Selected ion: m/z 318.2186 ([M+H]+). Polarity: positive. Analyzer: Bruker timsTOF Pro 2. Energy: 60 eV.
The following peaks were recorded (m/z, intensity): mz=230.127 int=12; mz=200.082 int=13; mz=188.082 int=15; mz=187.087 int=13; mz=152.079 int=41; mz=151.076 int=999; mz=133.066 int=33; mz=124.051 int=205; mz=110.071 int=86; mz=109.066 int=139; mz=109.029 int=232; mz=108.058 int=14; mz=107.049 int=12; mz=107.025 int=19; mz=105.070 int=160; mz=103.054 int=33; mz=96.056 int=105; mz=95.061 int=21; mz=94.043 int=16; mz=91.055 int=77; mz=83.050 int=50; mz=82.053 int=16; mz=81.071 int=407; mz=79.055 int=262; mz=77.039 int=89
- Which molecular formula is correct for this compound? C18H27N3O2
- Identify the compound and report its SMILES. Cc1oc(C(C)C)cc1C(=O)Nc1cnn(CCC(C)C)c1C
